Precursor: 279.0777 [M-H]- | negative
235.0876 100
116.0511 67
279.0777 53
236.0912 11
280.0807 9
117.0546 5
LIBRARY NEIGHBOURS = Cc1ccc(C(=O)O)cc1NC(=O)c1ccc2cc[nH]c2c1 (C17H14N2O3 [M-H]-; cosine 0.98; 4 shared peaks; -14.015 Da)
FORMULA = C16H12N2O3
FRAGMENTS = 235.0876 C15H11N2O-, 116.0511 C8H6N-
GROUPS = carboxylic acid, amide, benzene ring, indole
SMILES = O=C(O)c1cccc(NC(=O)c2ccc3[nH]ccc3c2)c1
NAME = 3-(1H-indole-5-amido)benzoic acid
INSTRUMENT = Bruker timsTOF Pro 2
COLLISION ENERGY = 20 eV
CCS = 171.7
